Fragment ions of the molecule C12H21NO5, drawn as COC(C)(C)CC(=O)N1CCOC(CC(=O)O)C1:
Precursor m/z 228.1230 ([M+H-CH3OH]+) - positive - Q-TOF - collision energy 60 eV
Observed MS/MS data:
mz	Relative intensity [%]	label
83.049	100	C5H7O+
86.060	21	C4H8NO+
100.078	12
120.056	9	C8H8O+
98.062	5	C5H8NO+
70.030	4	C3H4NO+
CCS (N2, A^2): 148.6
